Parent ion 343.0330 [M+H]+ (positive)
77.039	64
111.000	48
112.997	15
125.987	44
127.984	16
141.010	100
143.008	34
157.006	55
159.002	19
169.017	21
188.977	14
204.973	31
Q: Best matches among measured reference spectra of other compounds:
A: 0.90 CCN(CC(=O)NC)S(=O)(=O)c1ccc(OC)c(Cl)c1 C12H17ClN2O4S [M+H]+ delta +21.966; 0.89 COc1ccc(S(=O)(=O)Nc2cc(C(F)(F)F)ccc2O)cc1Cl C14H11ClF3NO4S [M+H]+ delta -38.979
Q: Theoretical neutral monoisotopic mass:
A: 342.0253
Q: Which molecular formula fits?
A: C11H13ClF2N2O4S
Q: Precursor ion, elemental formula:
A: C11H14ClF2N2O4S+
Q: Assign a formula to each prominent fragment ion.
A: 188.977 C7H6ClO2S+; 111.000 C6H4Cl+; 77.039 C6H5+
Q: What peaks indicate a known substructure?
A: 77.039 = phenyl
Q: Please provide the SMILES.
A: COc1ccc(S(=O)(=O)NCC(=O)NCC(F)F)cc1Cl
Q: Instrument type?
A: Bruker timsTOF Pro 2
Q: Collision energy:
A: 40 eV
Q: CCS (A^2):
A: 176.1
